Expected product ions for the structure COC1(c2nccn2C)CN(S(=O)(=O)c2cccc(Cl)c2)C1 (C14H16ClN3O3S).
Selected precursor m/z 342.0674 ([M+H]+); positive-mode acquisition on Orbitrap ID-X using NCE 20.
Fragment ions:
107.0601|9,108.0678|21,134.0709|37,135.0787|86,139.0863|75,310.0410|100,342.0668|76
